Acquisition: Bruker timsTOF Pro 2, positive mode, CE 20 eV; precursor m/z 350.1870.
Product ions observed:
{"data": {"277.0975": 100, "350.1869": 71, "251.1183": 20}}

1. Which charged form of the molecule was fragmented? [M+H]+
2. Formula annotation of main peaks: 277.0975 C17H13N2O2+, 251.1183 C16H15N2O+
3. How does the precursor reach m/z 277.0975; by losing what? C4H11N
4. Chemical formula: C21H23N3O2
5. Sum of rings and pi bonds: 12
6. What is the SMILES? CCC(C)NC(=O)c1cn(-c2ccccc2)nc1-c1ccccc1OC
